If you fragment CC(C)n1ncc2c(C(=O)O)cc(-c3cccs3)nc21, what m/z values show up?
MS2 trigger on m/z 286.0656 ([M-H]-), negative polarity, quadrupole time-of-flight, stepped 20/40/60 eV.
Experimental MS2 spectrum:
242.0764 : 100
199.0211 : 18
200.0412 : 12
138.0353 : 11
171.0146 : 4
199.0341 : 3
215.0645 : 2
